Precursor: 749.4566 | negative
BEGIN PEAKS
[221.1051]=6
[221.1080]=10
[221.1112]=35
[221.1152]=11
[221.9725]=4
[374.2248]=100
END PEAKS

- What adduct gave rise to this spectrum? [2M-H]-
- Elemental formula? C21H30FN3O2
- Fragment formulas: 374.2248 C21H29FN3O2-
- Write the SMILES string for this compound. c1(F)cccc(NC(=O)C2CCN(C(=O)NCC3CCC(C)CC3)CC2)c1
- Library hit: N4-(3-fluorophenyl)-N1-[(4-methylcyclohexyl)methyl]piperidine-1,4-dicarboxamide
- MS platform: Bruker timsTOF Pro 2
- Energy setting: 20/40/60 eV combined
- Collision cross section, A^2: 280.1
